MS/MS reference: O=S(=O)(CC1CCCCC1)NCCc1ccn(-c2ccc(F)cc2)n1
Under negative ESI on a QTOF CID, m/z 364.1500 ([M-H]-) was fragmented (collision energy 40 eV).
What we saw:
175.068 [100][C10H8FN2-] 176.074 [55][C7H14NO2S-] 364.151 [18][C18H23FN3O2S-] 155.061 [17][C10H7N2-] 79.981 [12][H2NO2S-] 146.041 [11][C9H5FN-]
268.057 [8][C11H11FN3O2S-] 81.046 [7][C4H5N2-] 91.983 [6][CH2NO2S-] 126.034 [5] 161.064 [5][C7H13O2S-] 202.076 [4]
134.041 [4] 128.050 [4] 297.155 [3] 154.053 [3][C10H6N2-]
Collision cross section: 196.7
